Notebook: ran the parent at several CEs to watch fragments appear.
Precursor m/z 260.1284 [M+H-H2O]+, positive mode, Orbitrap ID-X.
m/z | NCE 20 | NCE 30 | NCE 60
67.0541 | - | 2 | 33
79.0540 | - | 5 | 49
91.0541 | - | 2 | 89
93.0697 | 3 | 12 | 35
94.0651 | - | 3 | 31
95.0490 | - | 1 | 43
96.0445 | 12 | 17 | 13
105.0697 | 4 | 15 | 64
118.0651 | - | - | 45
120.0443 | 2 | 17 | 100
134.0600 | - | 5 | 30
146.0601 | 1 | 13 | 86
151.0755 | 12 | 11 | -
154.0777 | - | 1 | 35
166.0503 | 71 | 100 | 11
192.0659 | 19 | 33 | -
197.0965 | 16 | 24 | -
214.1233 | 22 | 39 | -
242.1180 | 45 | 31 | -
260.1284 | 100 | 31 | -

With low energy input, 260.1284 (C15H18NO3+) is the prominent product ion; with high energy input, 120.0443 (C7H6NO+) is.
fragments: 242.1180 C15H16NO2+, 214.1233 C14H16NO+, 197.0965 C14H13O+, 192.0659 C10H10NO3+, 166.0503 C8H8NO3+, 151.0755 C9H11O2+, 120.0443 C7H6NO+, 105.0697 C8H9+
formula: C15H19NO4
class: Lipids and lipid-like molecules > Prenol lipids > Terpene lactones
smiles: CC(=CC(=O)CC12C(=O)OC3(C)CCC1CC32)C(N)=O
name: Pinthunamide
